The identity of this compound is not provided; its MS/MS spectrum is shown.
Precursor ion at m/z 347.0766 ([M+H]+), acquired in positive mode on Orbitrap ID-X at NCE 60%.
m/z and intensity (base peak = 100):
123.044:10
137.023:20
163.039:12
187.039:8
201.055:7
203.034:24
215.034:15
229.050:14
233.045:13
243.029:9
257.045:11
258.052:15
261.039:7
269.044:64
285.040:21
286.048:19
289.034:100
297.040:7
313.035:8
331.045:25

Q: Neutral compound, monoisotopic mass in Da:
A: 346.0689
Q: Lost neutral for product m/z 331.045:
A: CH4
Q: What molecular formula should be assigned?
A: C17H14O8
Q: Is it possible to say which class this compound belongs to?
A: Phenylpropanoids and polyketides > Flavonoids > O-methylated flavonoids
Q: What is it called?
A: Axillarin
Q: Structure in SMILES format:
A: COc1c(O)cc2oc(-c3ccc(O)c(O)c3)c(OC)c(=O)c2c1O
Q: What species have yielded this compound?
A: Artemisia annua, Iva hayesiana, Iva axillaris and others
